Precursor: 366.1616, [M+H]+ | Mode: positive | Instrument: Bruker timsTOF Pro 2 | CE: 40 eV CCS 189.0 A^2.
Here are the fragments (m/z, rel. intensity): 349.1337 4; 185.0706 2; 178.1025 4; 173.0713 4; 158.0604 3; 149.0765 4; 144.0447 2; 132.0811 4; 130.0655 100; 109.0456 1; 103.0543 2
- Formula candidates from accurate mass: C21H20FN3O2 (+1.0 ppm), C16H23F4N3S (-1.5 ppm), C12H26ClF2N3O5 (+3.9 ppm), C16H29ClNO4P (+5.6 ppm); 72 CHNOPSFCl formulas within 10 ppm
- Write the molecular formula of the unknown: C21H20FN3O2
- What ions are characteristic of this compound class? 130.0655 = indolylmethyl (quinolinium)
- Which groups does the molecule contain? amide; benzene ring; indole; pyrrolidine; aryl fluoride
- Connectivity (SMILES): NC(=O)c1cn(CC(=O)N2CCC(c3cccc(F)c3)C2)c2ccccc12
